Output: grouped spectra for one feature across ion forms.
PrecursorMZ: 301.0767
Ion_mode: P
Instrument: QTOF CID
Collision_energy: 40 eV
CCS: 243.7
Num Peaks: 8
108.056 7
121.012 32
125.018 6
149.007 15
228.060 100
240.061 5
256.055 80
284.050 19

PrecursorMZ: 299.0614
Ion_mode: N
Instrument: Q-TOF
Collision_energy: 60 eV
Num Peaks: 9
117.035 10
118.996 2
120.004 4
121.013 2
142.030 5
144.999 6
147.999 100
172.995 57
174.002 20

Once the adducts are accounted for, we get 300.0694 from 301.0767 as [M+H]+, 300.0687 from 299.0614 as [M-H]-.
Anyone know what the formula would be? C14H12N4O2S
MS2 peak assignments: from the [M-H]- precursor, 174.002 C9H4NOS-, 147.999 C6H2N3S-, 144.999 C8H3NS-
Please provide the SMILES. Cn1cc(-c2nc(-c3ccc(O)c(C(N)=O)c3)cs2)cn1
Library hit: 2-hydroxy-5-[2-(1-methyl-1H-pyrazol-4-yl)-1,3-thiazol-4-yl]benzamide
